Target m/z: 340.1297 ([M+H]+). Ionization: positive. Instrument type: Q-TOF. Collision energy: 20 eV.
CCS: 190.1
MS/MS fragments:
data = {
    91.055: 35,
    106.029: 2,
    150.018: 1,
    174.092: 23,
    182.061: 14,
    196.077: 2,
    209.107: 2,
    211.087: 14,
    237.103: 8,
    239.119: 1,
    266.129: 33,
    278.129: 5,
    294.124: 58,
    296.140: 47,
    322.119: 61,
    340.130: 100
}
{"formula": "C18H17N3O4", "groups": "carboxylic acid; amide; lactam; benzene ring; pyridine", "smiles": "O=C(NC1CCN(Cc2ccccc2)C1=O)c1ccc(C(=O)O)nc1", "name": "5-[(1-benzyl-2-oxopyrrolidin-3-yl)carbamoyl]pyridine-2-carboxylic acid"}
